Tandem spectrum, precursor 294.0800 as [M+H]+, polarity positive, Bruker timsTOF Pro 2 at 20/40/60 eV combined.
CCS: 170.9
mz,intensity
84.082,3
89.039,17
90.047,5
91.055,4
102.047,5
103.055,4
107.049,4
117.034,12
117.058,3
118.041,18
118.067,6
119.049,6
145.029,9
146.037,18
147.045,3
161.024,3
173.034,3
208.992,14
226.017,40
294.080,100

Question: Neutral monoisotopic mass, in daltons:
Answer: 293.0722
Question: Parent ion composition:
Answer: C14H16NO4S+
Question: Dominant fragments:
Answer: 226.017 C9H8NO4S+, 208.992 C9H5O4S+, 146.037 C9H6O2+, 145.029 C9H5O2+, 119.049 C8H7O+, 118.041 C8H6O+, 117.034 C8H5O+, 102.047 C8H6+
Question: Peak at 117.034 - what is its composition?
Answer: C8H5O+
Question: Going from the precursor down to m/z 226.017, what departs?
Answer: C5H8
Question: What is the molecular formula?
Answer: C14H15NO4S
Question: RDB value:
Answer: 8
Question: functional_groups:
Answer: sulfonamide, benzene ring
Question: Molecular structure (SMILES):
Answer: S(=O)(=O)(NC1CCCC1)c1ccc2oc(=O)ccc2c1
Question: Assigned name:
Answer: N-cyclopentyl-2-oxo-2H-chromene-6-sulfonamide
